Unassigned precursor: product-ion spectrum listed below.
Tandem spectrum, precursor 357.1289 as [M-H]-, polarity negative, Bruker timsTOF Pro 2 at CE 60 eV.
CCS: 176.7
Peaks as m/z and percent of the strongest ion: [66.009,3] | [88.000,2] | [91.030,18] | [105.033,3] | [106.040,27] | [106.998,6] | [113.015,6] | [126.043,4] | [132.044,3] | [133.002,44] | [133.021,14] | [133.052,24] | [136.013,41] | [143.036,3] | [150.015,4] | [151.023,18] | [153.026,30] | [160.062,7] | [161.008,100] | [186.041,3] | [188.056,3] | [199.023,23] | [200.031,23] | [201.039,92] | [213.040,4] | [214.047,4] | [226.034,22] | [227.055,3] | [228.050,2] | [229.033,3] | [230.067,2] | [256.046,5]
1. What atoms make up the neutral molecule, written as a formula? C14H17F3N6O2
2. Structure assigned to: N-ethyl-2-{N-ethyl-1-[5-methyl-2-(trifluoromethyl)-[1,2,4]triazolo[1,5-a]pyrimidin-7-yl]formamido}acetamide
3. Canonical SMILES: CCNC(=O)CN(CC)C(=O)c1cc(C)nc2nc(C(F)(F)F)nn12
